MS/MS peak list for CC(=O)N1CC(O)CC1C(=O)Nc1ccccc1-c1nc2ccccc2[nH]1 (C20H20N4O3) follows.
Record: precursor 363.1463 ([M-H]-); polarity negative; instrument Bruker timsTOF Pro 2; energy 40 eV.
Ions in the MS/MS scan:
tall (above 30% of base peak): m/z 208.0879 [C13H10N3-]
medium (5-30%): m/z 321.1369 [C18H17N4O2-] / 218.0730 [C14H8N3-]
short (below 5%): m/z 234.0681 [C14H8N3O-]
Collision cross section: 188.0
